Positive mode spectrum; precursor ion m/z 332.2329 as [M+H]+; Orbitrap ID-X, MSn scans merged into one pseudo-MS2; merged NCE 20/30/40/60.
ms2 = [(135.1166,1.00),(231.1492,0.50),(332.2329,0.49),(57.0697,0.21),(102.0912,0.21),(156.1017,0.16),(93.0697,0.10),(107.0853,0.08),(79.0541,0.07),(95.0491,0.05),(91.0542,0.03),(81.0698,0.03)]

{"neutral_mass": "331.2260", "formula": "C19H29N3O2", "precursor_ion": "C19H30N3O2+", "diagnostic_ions": "57.0697 = butyl cation", "smiles": "CC(C)(C)C(=O)NCCc1nc(C23CC4CC(CC(C4)C2)C3)no1"}
